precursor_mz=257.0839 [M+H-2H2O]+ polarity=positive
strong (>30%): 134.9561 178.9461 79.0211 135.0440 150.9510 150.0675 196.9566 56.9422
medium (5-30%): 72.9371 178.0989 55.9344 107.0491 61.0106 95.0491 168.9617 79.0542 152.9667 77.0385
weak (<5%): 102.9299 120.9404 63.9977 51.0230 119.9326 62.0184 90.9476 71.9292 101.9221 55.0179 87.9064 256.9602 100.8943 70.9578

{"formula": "C15H17ClN2O2", "fragments": "79.0542 C6H7+; 77.0385 C6H5+; 51.0230 C4H3+", "smiles": "CC(C)(C)C(=O)C(Oc1ccc(Cl)cc1)n1ccnc1", "name": "Climbazole", "instrument": "Orbitrap ID-X, MSn scans merged into one pseudo-MS2", "collision_energy": "merged NCE 15/20/40/60"}
